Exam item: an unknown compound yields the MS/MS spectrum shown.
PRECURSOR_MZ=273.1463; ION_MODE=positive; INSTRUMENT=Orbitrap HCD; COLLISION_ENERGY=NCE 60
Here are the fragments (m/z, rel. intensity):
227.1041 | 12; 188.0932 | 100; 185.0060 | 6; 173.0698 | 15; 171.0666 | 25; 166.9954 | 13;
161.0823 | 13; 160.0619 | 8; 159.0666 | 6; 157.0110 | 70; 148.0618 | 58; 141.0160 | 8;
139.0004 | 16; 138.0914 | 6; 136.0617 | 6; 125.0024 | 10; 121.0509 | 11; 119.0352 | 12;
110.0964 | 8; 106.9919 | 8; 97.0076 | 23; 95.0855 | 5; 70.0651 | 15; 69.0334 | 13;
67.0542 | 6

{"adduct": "[M+H]+", "formula": "C13H16N6O", "smiles": "O=C1CCCN1C1CCN(c2ncnc3nc[nH]c23)C1"}
